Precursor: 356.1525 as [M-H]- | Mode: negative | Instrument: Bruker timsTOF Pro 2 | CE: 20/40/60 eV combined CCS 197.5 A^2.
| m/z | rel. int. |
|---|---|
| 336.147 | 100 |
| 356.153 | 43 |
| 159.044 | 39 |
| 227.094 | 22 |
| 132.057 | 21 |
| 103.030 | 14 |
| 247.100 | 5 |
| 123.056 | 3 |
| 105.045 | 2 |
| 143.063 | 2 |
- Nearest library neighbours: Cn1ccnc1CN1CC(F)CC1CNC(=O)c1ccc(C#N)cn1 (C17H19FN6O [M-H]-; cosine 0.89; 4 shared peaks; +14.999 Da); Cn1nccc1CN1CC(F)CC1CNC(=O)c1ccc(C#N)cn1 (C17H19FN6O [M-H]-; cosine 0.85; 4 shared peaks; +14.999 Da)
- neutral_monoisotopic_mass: 357.1601
- Which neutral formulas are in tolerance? C18H20FN5O2 (-0.9 ppm), C18H23N5OS (-7.2 ppm), C19H29Cl2NO (-8.0 ppm); 51 CHNOPSFCl formulas within 10 ppm
- From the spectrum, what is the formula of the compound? C18H20FN5O2
- Fragmentation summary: 336.147 C18H18N5O2-, 247.100 C12H12FN4O-, 132.057 C7H6N3-, 103.030 C6H3N2-
- SMILES: Cc1noc(C)c1CN1CC(F)CC1CNC(=O)c1ccc(C#N)cn1
